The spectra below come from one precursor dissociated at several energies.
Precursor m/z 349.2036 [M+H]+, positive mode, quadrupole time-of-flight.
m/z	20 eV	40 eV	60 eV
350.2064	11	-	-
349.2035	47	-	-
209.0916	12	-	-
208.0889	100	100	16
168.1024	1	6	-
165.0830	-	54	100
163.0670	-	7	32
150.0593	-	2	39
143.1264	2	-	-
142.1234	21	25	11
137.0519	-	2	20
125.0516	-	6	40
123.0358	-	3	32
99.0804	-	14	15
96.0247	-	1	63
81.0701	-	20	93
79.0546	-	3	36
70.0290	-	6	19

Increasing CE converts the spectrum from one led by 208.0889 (C10H11FN3O+) to one led by 165.0830 (C9H10FN2+).
Determine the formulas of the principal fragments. 208.0889 C10H11FN3O+, 165.0830 C9H10FN2+, 163.0670 C9H8FN2+, 150.0593 C8H7FN2+, 142.1234 C8H16NO+, 137.0519 C7H6FN2+, 125.0516 C6H6FN2+, 123.0358 C6H4FN2+
Give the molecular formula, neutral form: C18H25FN4O2
Canonical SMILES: c1ccnc(N2CCC(NC(=O)N3CCOC4(CCCC4)C3)C2)c1F
